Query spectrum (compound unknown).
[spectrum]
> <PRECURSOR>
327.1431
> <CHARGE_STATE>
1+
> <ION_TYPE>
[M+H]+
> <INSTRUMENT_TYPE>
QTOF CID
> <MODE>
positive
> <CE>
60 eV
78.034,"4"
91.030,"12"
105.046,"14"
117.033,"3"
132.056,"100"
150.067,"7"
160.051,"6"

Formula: C15H17F3N4O
Smiles: Cn1cnc2c(C(=O)N3CCCCCC3C(F)(F)F)ccnc21
